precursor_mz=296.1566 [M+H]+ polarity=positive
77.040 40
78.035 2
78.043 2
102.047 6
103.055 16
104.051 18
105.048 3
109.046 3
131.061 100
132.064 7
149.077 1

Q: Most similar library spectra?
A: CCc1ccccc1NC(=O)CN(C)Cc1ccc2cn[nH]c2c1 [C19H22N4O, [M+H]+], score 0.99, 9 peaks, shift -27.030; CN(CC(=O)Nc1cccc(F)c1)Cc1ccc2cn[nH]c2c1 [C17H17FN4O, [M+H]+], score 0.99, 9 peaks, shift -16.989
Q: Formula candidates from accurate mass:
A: C18H18FN3 (+2.9 ppm), C17H23ClFN (-3.3 ppm), C8H22N7O3P (-9.7 ppm); 19 CHNOPSFCl formulas within 10 ppm
Q: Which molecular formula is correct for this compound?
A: C18H18FN3
Q: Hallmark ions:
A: 109.046 = fluorobenzyl, 77.040 = phenyl
Q: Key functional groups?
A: tertiary amine; benzene ring; pyrrolidine; pyrazole; aryl fluoride
Q: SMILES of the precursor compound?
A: Fc1ccccc1C1CCN(Cc2ccc3cn[nH]c3c2)C1
Q: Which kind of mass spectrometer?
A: Bruker timsTOF Pro 2
Q: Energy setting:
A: 60 eV
Q: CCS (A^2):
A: 173.8
